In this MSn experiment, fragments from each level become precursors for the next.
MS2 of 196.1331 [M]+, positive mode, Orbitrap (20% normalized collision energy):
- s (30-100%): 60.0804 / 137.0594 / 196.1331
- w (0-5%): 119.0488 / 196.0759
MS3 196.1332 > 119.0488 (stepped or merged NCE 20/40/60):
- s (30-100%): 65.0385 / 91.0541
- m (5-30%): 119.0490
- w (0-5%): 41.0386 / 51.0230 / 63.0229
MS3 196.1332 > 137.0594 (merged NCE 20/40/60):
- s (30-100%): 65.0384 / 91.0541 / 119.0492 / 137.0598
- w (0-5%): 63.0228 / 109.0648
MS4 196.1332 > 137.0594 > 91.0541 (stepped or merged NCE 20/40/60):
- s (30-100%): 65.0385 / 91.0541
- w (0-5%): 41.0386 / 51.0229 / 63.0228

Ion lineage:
C11H18NO2+ -(C3H11NO)-> C8H7O+
C11H18NO2+ -(C3H9N)-> C8H9O2+ -(CH2O2)-> C7H7+
Q: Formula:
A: C11H18NO2+
Q: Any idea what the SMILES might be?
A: C[N+](C)(C)CCc1ccc(O)c(O)c1
Q: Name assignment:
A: Coryneine
